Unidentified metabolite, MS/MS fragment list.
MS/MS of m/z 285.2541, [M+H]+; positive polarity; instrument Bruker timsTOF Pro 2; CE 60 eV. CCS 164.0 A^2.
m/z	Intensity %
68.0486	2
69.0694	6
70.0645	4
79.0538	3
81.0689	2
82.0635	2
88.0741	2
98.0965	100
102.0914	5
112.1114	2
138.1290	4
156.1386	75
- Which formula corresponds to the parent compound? C16H32N2O2
- Substructure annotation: alcohol; tertiary amine; piperidine
- Molecular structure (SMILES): C1CCCOC1CN(C)CC1CCN(CC(C)O)CC1
- Name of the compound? 1-[4-({methyl[(oxan-2-yl)methyl]amino}methyl)piperidin-1-yl]propan-2-ol
